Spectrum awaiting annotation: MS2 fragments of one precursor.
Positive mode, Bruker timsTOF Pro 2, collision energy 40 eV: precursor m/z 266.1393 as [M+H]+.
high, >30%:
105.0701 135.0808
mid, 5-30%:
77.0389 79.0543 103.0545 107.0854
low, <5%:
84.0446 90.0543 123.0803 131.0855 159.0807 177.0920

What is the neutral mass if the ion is [M+H]+? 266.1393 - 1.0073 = 265.1320 Da.
We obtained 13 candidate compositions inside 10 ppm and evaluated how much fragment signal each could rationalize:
C14H19NO4 +2.3 ppm, 100%
C12H16FN5O -7.0 ppm, 100%
C7H16FN7O3 +8.1 ppm, 96%
Result: C14H19NO4 (+2.3 ppm, RDBE 6). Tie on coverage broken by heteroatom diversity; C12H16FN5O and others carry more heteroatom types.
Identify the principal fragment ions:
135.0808 C9H11O+, loss of C5H9NO3
107.0854 C8H11+, loss of C6H9NO4
105.0701 C8H9+, loss of C6H11NO4
103.0545 C8H7+, loss of C6H13NO4
79.0543 C6H7+, loss of C8H13NO4
For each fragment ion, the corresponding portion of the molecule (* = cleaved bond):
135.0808 *COc1ccc(C)cc1C
107.0854 *c1ccc(C)cc1C
105.0701 *c1ccc(C)cc1C
103.0545 *c1ccc(C)cc1C
Identified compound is methyl 2-[3-(2,4-dimethylphenoxy)propanamido]acetate; C14H19NO4; COC(=O)CNC(=O)CCOc1ccc(C)cc1C
